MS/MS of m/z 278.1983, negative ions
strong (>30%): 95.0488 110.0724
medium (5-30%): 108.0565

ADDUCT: [M-H]-
FORMULA: C14H25N5O
SMILES: CCC(CNC(=O)Nc1cc(C)nn1C)N1CCCC1
NAME: 3-(1,3-dimethyl-1H-pyrazol-5-yl)-1-[2-(pyrrolidin-1-yl)butyl]urea
INSTRUMENT: Bruker timsTOF Pro 2
COLLISION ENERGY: 40 eV
CCS: 176.5
